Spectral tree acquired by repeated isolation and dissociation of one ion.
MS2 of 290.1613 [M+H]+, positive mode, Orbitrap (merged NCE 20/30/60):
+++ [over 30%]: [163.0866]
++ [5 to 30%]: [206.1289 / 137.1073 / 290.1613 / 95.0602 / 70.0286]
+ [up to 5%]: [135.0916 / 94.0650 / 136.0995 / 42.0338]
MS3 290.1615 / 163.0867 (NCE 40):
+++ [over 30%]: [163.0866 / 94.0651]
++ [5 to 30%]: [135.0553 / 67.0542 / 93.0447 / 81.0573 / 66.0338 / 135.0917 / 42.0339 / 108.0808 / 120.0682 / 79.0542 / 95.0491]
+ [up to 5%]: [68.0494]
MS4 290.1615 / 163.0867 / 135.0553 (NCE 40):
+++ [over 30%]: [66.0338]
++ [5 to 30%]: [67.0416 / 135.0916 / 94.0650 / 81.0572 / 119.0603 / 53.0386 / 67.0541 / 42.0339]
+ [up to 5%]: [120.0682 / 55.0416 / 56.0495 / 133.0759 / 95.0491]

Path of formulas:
C14H20N5O2+, minus C5H9N3O gives C9H11N2O+, minus C2H4 gives C7H7N2O+
- Elemental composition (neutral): C14H19N5O2
- SMILES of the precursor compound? Cc1noc(C(C)NC(=O)c2c3c(nn2C)CCCC3)n1
